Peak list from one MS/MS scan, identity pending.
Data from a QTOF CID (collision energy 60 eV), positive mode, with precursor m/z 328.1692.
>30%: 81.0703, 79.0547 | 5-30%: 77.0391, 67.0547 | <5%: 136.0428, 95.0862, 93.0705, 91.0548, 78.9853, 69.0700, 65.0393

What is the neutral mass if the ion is [M+H]+? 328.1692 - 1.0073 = 327.1619 Da.
Q: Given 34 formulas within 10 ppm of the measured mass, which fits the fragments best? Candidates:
C13H19F2N7O 0.0 ppm, 99%
C15H25N3O3S +0.8 ppm, 100%
C16H18FN7 +3.5 ppm, 99%
Both C15H25N3O3S and C16H18FN7 annotate the same product ions, yet the formula is C15H25N3O3S (+0.8 ppm, RDBE 5).
My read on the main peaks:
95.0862 C7H11+, loss of C8H15N3O3S
93.0705 C7H9+, loss of C8H17N3O3S
81.0703 C6H9+, loss of C9H17N3O3S
79.0547 C6H7+, loss of C9H19N3O3S
78.9853 CH3O2S+, loss of C14H23N3O
67.0547 C5H7+, loss of C10H19N3O3S
Answer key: N-{2-[5-(dicyclobutylmethyl)-1,2,4-oxadiazol-3-yl]propan-2-yl}methanesulfonamide (C15H25N3O3S); SMILES CC(C)(NS(C)(=O)=O)c1noc(C(C2CCC2)C2CCC2)n1
